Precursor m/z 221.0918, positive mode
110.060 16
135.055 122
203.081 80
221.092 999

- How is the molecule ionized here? [M+H]+
- Formulas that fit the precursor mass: C9H14F2N2S (-0.2 ppm), C11H12N2O3 (-1.2 ppm), C6H13ClN6O (+2.7 ppm), C6H12F4N2O2 (+4.7 ppm)
- Composition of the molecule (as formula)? C11H12N2O3
- Losses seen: H2O (water) to 203.081
- Which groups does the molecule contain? carboxylic acid; amide; pyridine
- Canonical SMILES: c1cc(NC(=O)C2(C(=O)O)CC2)cc(C)n1
- Instrument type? Orbitrap ID-X
- Which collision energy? NCE 15%
